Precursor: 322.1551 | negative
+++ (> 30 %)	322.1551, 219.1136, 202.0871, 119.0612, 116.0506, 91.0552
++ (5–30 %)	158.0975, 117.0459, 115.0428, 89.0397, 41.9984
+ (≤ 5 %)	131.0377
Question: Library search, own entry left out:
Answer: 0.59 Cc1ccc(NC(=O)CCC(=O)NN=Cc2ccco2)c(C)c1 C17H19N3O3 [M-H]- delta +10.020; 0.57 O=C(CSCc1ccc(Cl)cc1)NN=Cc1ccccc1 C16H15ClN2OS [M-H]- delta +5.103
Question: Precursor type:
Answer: [M-H]-
Question: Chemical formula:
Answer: C19H21N3O2
Question: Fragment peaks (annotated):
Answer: 219.1136 C12H15N2O2-, 202.0871 C12H12NO2-, 119.0612 C7H7N2-, 117.0459 C7H5N2-, 116.0506 C8H6N-
Question: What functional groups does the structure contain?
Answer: amide, benzene ring
Question: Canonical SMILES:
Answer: c1ccccc1C(=O)NC(C(=O)NN=Cc1ccccc1)C(C)C
Question: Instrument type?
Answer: Orbitrap ID-X, MSn scans merged into one pseudo-MS2
Question: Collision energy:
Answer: merged NCE 20/30/40/60
